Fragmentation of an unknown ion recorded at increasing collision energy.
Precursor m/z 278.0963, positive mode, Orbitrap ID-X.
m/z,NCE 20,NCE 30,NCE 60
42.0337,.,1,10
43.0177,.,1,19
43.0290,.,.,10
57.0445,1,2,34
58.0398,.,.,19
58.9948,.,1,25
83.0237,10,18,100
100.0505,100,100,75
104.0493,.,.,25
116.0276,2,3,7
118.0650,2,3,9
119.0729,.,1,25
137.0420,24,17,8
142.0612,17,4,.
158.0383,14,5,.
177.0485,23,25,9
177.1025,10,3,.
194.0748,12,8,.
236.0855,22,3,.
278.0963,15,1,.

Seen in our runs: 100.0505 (C3H6N3O+) tops the low-energy scan, 83.0237 (C3H3N2O+) tops the high-energy scan.
ADDUCT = [M+H]+
FRAGMENTS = 236.0855 C11H14N3OS+, 194.0748 C9H12N3S+, 177.0485 C9H9N2S+, 158.0383 C5H8N3OS+, 142.0612 C5H8N3O2+, 137.0420 C8H9S+, 119.0729 C8H9N+, 100.0505 C3H6N3O+
FORMULA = C13H15N3O2S
CLASS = Benzene and substituted derivatives
SMILES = CC(=O)N1N=C(NC(C)=O)SC1(C)c1ccccc1
